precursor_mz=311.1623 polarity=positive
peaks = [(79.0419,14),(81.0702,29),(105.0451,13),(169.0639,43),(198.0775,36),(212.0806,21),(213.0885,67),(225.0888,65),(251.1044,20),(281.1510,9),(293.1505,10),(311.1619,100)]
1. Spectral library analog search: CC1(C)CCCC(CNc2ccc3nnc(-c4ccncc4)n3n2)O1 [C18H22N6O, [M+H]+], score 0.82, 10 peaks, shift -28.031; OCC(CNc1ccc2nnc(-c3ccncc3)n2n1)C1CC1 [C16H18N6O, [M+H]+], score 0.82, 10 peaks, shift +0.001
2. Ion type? [M+H]+
3. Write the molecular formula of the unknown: C16H18N6O
4. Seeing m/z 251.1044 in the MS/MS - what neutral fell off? C3H8O
5. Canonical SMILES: CC1COC(CNc2ccc3nnc(-c4ccncc4)n3n2)C1
6. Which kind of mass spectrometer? Bruker timsTOF Pro 2
7. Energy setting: 40 eV
8. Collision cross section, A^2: 179.7
